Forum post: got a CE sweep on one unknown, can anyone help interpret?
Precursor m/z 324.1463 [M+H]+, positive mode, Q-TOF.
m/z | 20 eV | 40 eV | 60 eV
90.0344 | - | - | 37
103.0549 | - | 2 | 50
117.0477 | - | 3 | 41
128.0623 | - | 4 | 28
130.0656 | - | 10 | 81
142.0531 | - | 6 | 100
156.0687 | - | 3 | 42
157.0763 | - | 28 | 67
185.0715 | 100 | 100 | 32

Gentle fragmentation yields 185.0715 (C11H9N2O+) as the main ion, while stronger fragmentation makes 142.0531 (C9H6N2+) the main ion.
1. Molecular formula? C17H17N5O2
2. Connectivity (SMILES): Cc1cnn(-c2ccc(C(=O)NCc3nnc(C4CC4)o3)cc2)c1
3. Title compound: N-[(5-cyclopropyl-1,3,4-oxadiazol-2-yl)methyl]-4-(4-methyl-1H-pyrazol-1-yl)benzamide
